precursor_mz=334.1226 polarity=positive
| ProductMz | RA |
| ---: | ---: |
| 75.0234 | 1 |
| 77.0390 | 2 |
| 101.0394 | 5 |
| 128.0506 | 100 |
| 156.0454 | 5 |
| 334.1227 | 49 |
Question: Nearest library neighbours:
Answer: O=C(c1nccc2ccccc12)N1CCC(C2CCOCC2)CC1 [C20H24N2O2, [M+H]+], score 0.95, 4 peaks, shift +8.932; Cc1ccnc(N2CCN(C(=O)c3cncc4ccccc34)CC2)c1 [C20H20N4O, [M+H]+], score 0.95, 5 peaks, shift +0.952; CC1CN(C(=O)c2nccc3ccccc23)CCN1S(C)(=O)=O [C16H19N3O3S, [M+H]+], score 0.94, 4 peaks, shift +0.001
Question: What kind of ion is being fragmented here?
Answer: [M+H]+
Question: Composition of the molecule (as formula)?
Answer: C16H19N3O3S
Question: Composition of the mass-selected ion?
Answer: C16H20N3O3S+
Question: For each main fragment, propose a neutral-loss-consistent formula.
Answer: 156.0454 C10H6NO+, 128.0506 C9H6N+
Question: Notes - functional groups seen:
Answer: amide, sulfonamide, benzene ring, pyridine, piperazine
Question: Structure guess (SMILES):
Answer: CCS(=O)(=O)N1CCN(C(=O)c2nccc3ccccc23)CC1
Question: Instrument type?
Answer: Bruker timsTOF Pro 2
Question: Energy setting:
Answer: 20/40/60 eV combined
Question: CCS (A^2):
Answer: 169.1
